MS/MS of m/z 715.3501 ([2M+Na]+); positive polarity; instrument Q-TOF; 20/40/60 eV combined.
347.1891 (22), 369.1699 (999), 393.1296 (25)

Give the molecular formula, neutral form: C21H22N4O
